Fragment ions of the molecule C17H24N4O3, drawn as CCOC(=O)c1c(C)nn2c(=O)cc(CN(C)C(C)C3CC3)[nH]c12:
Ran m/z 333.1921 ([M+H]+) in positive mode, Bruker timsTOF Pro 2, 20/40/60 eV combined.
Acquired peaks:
333.192:11[C17H25N4O3+] 287.150:11[C15H19N4O2+] 265.130:100[C12H17N4O3+] 219.088:53[C10H11N4O2+] 204.065:3 191.093:9[C9H11N4O+] 190.062:2[C9H8N3O2+] 178.061:2[C8H8N3O2+] 176.046:3[C8H6N3O2+] 164.081:5[C8H10N3O+] 162.067:61[C8H8N3O+] 134.072:22[C7H8N3+] 134.035:3 106.065:4 96.045:7 93.045:4
